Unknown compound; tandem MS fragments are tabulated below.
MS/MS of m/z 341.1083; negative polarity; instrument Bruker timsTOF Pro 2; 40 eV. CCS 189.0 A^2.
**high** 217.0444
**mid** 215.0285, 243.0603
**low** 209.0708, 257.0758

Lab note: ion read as [M-H]-, so M = 341.1083 + 1.0073 = 342.1156 Da.
At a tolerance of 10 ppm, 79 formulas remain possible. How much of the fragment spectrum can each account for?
C15H12F2N8 +0.8 ppm, 100%
C11H17F3N4O5 +1.4 ppm, 100%
C17H18N4O2S +1.5 ppm, 100%
C12H13F3N8O -2.5 ppm, 100%
C17H18N4O2S and C15H12F2N8 tie on the fragments. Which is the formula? C17H18N4O2S (+1.5 ppm, RDBE 11).
Assigned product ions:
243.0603 C13H11N2OS-, loss of C4H6N2O
217.0444 C11H9N2OS-, loss of C6H8N2O
215.0285 C11H7N2OS-, loss of C6H10N2O
Substructures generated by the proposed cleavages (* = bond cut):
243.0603 *C(C)Sc1nc(=O)c(C)c(-c2ccccc2)[nH]1
217.0444 *Sc1nc(=O)c(C)c(-c2ccccc2)[nH]1
215.0285 *Sc1nc(=O)c(C)c(-c2ccccc2)[nH]1
Match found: C17H18N4O2S / c1(-c2ccccc2)[nH]c(SC(C)c2nnc(CC)o2)nc(=O)c1C
